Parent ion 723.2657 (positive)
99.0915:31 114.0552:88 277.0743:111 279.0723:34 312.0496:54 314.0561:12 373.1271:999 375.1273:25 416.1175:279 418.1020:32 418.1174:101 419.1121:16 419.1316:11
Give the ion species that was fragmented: [2M+Na]+
Identify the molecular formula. C19H18N4O3
Composition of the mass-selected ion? C38H36N8NaO6+
Determine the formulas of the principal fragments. 373.1271 C19H18N4NaO3+
Q: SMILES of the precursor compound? CCCNC(=O)c1ccccc1NC(=O)c1cc(-c2ccncc2)on1
Which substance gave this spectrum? N-[2-(propylcarbamoyl)phenyl]-5-(pyridin-4-yl)-1,2-oxazole-3-carboxamide
Instrument: Bruker timsTOF Pro 2
Collision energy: 40 eV
CCS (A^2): 270.1
